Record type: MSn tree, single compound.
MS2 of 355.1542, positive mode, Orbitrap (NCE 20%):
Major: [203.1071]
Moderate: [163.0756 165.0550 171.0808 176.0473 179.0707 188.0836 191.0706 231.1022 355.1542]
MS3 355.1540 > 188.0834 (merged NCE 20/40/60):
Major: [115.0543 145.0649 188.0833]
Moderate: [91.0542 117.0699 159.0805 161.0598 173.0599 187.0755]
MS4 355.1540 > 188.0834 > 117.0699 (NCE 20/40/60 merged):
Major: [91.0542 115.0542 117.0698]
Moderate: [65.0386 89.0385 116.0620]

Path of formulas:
C21H23O5+ -(C9H11O3)-> C12H12O2+ -(C3H3O2)-> C9H9+
ADDUCT: [M+H]+
FORMULA: C21H22O5
CLASS: Phenylpropanoids and polyketides / 2-arylbenzofuran flavonoids
SMILES: CC=Cc1cc(OC)c2c(c1)C(C)C(c1cc(OC)c3c(c1)OCO3)O2
NAME: 4-methoxy-6-[7-methoxy-3-methyl-5-[(E)-prop-1-enyl]-2,3-dihydro-1-benzofuran-2-yl]-1,3-benzodioxole
